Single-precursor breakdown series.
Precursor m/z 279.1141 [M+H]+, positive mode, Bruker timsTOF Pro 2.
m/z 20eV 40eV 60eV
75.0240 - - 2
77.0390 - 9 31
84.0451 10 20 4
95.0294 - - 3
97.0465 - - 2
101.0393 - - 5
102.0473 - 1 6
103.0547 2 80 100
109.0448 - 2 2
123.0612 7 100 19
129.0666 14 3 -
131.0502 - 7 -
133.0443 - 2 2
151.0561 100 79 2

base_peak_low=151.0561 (C9H8FO+); base_peak_high=103.0547 (C8H7+)
Identify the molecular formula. C14H15FN2O3. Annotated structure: O=C1CCC(C(=O)NC2CCOc3c(F)cccc32)N1.
